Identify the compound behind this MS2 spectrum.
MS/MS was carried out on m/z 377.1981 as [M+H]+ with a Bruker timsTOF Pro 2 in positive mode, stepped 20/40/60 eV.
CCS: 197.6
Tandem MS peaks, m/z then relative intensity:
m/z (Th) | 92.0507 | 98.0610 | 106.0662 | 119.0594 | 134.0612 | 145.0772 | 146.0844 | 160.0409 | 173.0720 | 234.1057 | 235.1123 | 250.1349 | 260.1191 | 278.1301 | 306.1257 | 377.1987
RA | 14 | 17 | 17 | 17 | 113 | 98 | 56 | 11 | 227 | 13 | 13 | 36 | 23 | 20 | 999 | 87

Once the [M+H]+ adduct is accounted for, M = 377.1981 - 1.0073 = 376.1908 Da.
How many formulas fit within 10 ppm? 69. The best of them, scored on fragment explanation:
C15H24N10S +0.6 ppm, 86%
C20H29N2O3P -2.0 ppm, 99%
C22H24N4O2 +2.4 ppm, 99%
C21H29ClN2O2 -2.5 ppm, 95%
C17H25ClN8 +4.7 ppm, 93%
Parsimony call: C22H24N4O2 (+2.4 ppm, RDBE 13) beats C20H29N2O3P, which covers the fragments equally but needs more heteroatom kinds.
Major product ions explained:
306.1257 C18H16N3O2+, loss of pyrrolidine (C4H9N)
250.1349 C16H16N3+, loss of C6H9NO2
173.0720 C10H9N2O+, loss of C12H16N2O
146.0844 C9H10N2+, loss of C13H15N2O2
145.0772 C9H9N2+, loss of C13H16N2O2
134.0612 C8H8NO+, loss of C14H17N3O
Bond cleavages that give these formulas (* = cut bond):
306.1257 *C(=O)c1ccc(NCc2cc(=O)n3cccc(C)c3n2)c(C)c1
173.0720 *Cc1cc(=O)n2cccc(C)c2n1
134.0612 *Nc1ccc(C(*)=O)cc1C
Answer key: 9-methyl-2-({[2-methyl-4-(pyrrolidine-1-carbonyl)phenyl]amino}methyl)-4H-pyrido[1,2-a]pyrimidin-4-one (C22H24N4O2); SMILES Cc1cc(C(=O)N2CCCC2)ccc1NCc1cc(=O)n2cccc(C)c2n1
